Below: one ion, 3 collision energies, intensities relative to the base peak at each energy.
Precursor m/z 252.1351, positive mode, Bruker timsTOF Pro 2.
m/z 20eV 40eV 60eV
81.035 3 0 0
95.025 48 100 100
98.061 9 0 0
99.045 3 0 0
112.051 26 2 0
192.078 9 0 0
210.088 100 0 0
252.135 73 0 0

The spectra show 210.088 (C9H12N3O3+) as the strongest signal at low energy, with 95.025 (C4H3N2O+) taking its place at high energy.
1. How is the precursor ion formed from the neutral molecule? [M+H]+
2. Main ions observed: 210.088 C9H12N3O3+, 112.051 C4H6N3O+, 95.025 C4H3N2O+
3. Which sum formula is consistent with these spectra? C12H17N3O3
4. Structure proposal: CCCn1nccc1C(=O)NC1CC(C(=O)O)C1
